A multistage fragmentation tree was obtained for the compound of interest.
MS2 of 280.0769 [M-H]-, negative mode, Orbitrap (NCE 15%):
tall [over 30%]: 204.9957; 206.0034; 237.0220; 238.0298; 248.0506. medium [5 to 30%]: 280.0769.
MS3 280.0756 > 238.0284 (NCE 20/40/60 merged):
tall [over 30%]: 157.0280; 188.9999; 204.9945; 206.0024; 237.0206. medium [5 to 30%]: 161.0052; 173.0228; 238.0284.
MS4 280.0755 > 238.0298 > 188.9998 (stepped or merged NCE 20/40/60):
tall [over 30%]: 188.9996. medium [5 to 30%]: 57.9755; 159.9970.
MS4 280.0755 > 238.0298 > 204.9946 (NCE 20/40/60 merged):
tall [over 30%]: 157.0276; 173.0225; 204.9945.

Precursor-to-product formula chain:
C12H14N3O3S- -(C3H6)-> C9H8N3O3S- -(CH5O2)-> C8H3N3OS-
C12H14N3O3S- -(C3H6)-> C9H8N3O3S- -(CH5O)-> C8H3N3O2S-
Q: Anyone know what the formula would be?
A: C12H15N3O3S
Q: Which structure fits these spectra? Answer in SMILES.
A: C(=O)(Nc1nc2ccc([S+]([O-])CCC)cc2[nH]1)OC
Q: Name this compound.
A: Ricobendazole
Q: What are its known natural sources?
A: Penicillium solitum
